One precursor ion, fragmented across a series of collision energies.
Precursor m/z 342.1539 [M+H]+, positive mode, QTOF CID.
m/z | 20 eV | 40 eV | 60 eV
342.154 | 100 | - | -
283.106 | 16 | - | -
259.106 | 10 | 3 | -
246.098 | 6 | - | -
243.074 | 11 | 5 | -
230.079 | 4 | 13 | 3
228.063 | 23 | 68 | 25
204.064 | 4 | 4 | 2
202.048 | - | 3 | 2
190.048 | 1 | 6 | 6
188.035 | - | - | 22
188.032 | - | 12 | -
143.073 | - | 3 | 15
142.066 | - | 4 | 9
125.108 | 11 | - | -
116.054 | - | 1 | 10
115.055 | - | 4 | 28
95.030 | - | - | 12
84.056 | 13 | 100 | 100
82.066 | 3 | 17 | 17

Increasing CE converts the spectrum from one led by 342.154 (C15H19F3N5O+) to one led by 84.056 (C3H6N3+).
1. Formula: C15H18F3N5O
2. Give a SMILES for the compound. Cn1nncc1CNC1CCN(c2cccc(OC(F)(F)F)c2)C1
3. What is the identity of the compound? N-[(1-methyl-1H-1,2,3-triazol-5-yl)methyl]-1-[3-(trifluoromethoxy)phenyl]pyrrolidin-3-amine
